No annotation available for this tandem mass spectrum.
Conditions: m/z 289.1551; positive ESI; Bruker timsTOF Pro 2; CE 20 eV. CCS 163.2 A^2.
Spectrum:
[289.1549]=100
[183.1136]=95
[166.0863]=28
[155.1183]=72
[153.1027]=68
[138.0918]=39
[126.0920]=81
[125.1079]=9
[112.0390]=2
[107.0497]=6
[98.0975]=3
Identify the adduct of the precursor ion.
[M+H-H2O]+
Empirical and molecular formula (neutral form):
C16H22N2O4
Molecular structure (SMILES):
CC1(C)NC(=O)CCC1NC(=O)COc1ccc(CO)cc1
